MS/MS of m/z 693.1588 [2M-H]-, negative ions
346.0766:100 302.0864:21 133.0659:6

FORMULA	C17H17NO5S
SMILES	O=C(O)c1cccc(CNS(=O)(=O)c2ccc3c(c2)CCCO3)c1
INSTRUMENT	Bruker timsTOF Pro 2
COLLISION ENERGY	20/40/60 eV combined
CCS	240.7
